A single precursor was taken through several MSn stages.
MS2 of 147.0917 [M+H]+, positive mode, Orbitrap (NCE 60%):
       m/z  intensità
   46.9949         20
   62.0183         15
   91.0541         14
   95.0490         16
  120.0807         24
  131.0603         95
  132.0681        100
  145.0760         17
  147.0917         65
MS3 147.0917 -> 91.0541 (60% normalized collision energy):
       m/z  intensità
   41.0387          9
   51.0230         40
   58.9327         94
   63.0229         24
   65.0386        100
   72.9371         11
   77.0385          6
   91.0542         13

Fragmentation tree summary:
C9H11N2+ -(C2H4N2)-> C7H7+
Which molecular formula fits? C9H10N2
Compound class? Organoheterocyclic compounds > Benzimidazoles
Proposed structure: Cc1cc2nc[nH]c2cc1C
What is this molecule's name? 5,6-Dimethylbenzimidazole
